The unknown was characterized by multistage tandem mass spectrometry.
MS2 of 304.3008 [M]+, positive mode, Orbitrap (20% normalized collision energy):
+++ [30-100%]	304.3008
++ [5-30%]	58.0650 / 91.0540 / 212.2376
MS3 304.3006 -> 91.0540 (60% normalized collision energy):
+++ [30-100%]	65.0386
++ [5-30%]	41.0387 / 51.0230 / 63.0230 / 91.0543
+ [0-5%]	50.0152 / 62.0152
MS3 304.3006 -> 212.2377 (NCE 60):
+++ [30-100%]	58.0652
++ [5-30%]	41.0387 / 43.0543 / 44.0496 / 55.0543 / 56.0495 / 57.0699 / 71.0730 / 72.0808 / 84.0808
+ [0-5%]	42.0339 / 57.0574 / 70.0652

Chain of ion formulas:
C21H38N+ -(C14H31N)-> C7H7+
C21H38N+ -(C7H8)-> C14H30N+
1. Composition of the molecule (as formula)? C21H38N+
2. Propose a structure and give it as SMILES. CCCCCCCCCCCC[N+](C)(C)Cc1ccccc1
3. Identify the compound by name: Benzododecinium
